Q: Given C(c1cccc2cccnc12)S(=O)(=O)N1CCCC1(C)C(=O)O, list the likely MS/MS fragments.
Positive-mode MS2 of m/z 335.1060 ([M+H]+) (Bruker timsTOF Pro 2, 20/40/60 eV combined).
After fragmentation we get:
strong (>30%): 142.0659 [C10H8N+] 206.0280 [C10H8NO2S+]
medium (5-30%): 115.0548 141.0579
weak (<5%): 116.0503
